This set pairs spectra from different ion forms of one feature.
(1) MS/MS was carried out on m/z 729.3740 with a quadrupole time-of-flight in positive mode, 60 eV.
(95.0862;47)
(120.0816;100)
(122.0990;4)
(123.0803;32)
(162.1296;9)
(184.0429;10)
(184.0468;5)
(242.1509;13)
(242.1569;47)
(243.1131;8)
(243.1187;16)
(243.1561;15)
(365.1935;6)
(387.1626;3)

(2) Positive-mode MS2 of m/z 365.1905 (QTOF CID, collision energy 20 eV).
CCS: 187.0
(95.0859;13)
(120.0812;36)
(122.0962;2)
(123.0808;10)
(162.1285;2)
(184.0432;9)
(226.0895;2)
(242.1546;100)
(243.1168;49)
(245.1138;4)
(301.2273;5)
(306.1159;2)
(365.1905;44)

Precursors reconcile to 364.1834 from 729.3740 as [2M+H]+; 364.1832 from 365.1905 as [M+H]+.
Elemental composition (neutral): C19H28N2O3S. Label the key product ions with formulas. from the [M+H]+ precursor, 242.1546 C16H20NO+; 184.0432 C8H10NO2S+; 123.0808 C8H11O+; 120.0812 C8H10N+; 95.0859 C7H11+. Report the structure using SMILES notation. N(C(C)C)S(=O)(=O)Cc1ccccc1CNC(=O)C1CC2CCC1C2.
